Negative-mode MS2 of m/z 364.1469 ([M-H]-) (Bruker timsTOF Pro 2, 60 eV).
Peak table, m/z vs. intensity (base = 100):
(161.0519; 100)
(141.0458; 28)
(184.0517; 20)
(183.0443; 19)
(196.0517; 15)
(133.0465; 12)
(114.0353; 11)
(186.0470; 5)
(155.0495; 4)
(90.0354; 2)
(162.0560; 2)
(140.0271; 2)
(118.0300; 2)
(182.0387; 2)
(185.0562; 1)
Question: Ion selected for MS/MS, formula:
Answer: C21H19FN3O2-
Question: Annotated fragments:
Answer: 196.0517 C11H6N3O-, 186.0470 C10H5FN3-, 184.0517 C10H6N3O-, 161.0519 C9H6FN2-, 155.0495 C11H7O-, 141.0458 C9H5N2-
Question: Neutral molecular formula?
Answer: C21H20FN3O2
Question: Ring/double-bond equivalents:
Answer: 13
Question: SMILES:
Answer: O=C(NCC1CCOC1c1ccccc1)c1c[nH]nc1-c1ccccc1F
